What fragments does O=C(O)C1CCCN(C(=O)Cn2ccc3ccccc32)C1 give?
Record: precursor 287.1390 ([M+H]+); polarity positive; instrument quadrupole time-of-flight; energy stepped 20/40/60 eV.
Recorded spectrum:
peak|M/Z|RA [%]|Ion
1|77.0386|6.2|C6H5+
2|103.0547|9.1|
3|117.0579|2.1|C8H7N+
4|128.0498|2.7|C9H6N+
5|130.0657|100.0|C9H8N+
6|132.0786|2.4|
7|152.0710|2.2|C8H10NO2+
8|241.1338|3.9|C15H17N2O+
9|269.1289|2.3|C16H17N2O2+
10|287.1397|21.5|C16H19N2O3+
